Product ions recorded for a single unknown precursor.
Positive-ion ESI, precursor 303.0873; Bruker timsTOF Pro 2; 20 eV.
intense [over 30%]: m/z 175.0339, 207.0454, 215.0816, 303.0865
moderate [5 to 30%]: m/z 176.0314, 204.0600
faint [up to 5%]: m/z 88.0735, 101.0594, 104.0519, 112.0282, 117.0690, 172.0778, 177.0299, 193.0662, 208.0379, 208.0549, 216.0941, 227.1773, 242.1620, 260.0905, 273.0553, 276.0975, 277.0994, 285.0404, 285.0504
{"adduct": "[M+Na]+", "formula": "C14H17ClN2O2", "smiles": "Cc1cc(Cl)c(C(=O)N2CC(=O)NC(C)C2)cc1C"}
